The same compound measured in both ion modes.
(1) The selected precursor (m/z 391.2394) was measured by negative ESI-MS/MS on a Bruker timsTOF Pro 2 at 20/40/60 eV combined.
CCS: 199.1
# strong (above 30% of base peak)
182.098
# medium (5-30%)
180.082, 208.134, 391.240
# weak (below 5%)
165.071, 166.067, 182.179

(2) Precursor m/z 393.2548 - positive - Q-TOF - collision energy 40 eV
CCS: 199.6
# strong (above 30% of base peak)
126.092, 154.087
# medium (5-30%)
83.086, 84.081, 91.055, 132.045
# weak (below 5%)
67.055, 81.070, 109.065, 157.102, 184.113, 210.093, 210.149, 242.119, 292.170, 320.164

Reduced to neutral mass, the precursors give 392.2467 from 391.2394 as [M-H]-; 392.2475 from 393.2548 as [M+H]+.
- Which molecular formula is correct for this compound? C25H32N2O2
- Annotate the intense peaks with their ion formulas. from the [M+H]+ precursor, 154.087 C8H12NO2+; 132.045 C8H6NO+; 126.092 C7H12NO+; 91.055 C7H7+; 84.081 C5H10N+
- Inferred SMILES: CC(C)(C)NC(=O)CC1(C(=O)Nc2ccccc2Cc2ccccc2)CCCC1
- Putative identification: N-(2-benzylphenyl)-1-[(tert-butylcarbamoyl)methyl]cyclopentane-1-carboxamide
